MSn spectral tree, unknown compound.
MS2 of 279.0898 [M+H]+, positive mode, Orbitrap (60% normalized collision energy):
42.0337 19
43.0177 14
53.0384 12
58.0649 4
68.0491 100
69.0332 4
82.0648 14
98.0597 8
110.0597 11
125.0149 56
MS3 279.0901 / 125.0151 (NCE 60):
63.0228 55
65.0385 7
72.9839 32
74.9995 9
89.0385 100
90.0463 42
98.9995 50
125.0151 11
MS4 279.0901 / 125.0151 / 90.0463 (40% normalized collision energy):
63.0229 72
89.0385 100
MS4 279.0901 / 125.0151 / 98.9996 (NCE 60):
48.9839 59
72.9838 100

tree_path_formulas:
C14H16ClN2O2+, minus C7H10N2O2 gives C7H6Cl+, minus Cl gives C7H6+
C14H16ClN2O2+, minus C7H10N2O2 gives C7H6Cl+, minus C2H2 gives C5H4Cl+
From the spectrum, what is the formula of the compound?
C14H15ClN2O2
Annotation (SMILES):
Cc1noc(C)c1CNC(=O)Cc1cccc(Cl)c1
